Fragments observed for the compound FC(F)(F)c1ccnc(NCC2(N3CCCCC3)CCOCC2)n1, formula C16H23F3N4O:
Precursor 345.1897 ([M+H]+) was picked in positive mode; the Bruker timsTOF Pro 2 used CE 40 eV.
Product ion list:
- Major (> 30 %): 86.097 [C5H12N+], 97.066 [C6H9O+], 164.044 [C5H5F3N3+], 176.044 [C6H5F3N3+], 260.101 [C11H13F3N3O+]
- Moderate (5–30 %): 214.059 [C9H7F3N3+], 230.091 [C10H11F3N3+], 242.091 [C11H11F3N3+]
Ion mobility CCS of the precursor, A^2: 170.9
